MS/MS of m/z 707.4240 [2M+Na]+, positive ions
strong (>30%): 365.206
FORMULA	C18H26N6O
INSTRUMENT	Bruker timsTOF Pro 2
COLLISION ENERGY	40 eV
CCS	264.9
